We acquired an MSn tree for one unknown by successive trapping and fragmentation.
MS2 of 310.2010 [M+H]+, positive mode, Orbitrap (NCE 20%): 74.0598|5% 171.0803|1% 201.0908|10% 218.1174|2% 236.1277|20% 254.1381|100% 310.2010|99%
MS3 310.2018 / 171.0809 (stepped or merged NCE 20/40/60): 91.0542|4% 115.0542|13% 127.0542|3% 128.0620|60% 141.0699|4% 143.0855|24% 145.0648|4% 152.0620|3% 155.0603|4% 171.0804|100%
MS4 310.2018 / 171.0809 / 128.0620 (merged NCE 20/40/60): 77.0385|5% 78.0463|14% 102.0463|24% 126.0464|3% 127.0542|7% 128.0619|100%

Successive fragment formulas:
C17H28NO4+, minus C5H17NO3 gives C12H11O+, minus C2H3O gives C10H8+
FORMULA	C17H27NO4
CLASS	Tetralins
SMILES	CC(C)(C)NCC(O)COc1cccc2c1CC(O)C(O)C2
NAME	nadolol
